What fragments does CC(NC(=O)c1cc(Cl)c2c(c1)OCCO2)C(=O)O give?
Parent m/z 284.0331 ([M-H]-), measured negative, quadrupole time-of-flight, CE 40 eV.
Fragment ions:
above 30% of base peak: 161.0118 [C8H3NO3-], 105.0218, 148.0401 [C8H6NO2-], 133.0173 [C7H3NO2-] | 5-30%: 204.0654 [C11H10NO3-], 176.0352 [C9H6NO3-], 107.0147 [C6H3O2-], 132.0457 [C8H6NO-], 109.0295, 121.0275, 120.0461, 79.0171
